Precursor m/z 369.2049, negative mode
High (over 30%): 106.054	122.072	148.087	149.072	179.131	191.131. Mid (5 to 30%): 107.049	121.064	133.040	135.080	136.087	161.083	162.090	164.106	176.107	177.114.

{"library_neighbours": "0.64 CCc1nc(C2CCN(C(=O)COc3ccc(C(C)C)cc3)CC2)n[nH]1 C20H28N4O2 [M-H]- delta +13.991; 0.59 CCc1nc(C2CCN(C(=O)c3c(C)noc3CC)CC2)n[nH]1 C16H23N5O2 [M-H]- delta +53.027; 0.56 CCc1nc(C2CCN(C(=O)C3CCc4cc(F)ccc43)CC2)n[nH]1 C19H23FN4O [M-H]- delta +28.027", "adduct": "[M-H]-", "candidate_formulas": "C19H26N6O2 (+1.2 ppm), C16H30ClF3N4 (+2.9 ppm), C24H28F2O (+3.7 ppm), C14H26F4N6O (+4.7 ppm); 51 CHNOPSFCl formulas within 10 ppm", "formula": "C19H26N6O2", "fragments": "191.131 C10H15N4-, 149.072 C8H9N2O-, 106.054 C6H6N2-", "name": "N-(4-acetamidophenyl)-2-[4-(5-ethyl-1H-1,2,4-triazol-3-yl)piperidin-1-yl]acetamide", "smiles": "CCc1nc(C2CCN(CC(=O)Nc3ccc(NC(C)=O)cc3)CC2)n[nH]1", "instrument": "Bruker timsTOF Pro 2", "collision_energy": "60 eV", "ccs": "195.7"}
